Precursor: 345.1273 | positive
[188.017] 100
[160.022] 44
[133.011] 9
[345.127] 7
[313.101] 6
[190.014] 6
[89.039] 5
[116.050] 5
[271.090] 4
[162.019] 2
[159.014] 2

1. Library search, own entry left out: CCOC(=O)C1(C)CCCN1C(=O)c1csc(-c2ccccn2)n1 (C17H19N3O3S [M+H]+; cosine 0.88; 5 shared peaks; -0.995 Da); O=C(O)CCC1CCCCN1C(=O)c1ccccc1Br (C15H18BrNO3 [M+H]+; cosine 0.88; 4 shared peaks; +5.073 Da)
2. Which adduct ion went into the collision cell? [M+H]+
3. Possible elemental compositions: C18H20N2O3S (+1.6 ppm), C16H22F2N2S2 (+2.3 ppm), C11H14F6N6 (+4.7 ppm); 82 CHNOPSFCl formulas within 10 ppm
4. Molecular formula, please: C18H20N2O3S
5. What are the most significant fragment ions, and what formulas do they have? 313.101 C17H17N2O2S+, 271.090 C15H15N2OS+, 188.017 C10H6NOS+, 160.022 C9H6NS+, 116.050 C8H6N+, 89.039 C7H5+
6. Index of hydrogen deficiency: 10
7. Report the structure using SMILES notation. c1cc(C(=O)N2CCCCC2CC(=O)OC)ccc1-c1cscn1
8. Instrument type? Bruker timsTOF Pro 2
9. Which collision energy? stepped 20/40/60 eV
10. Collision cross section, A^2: 182.6
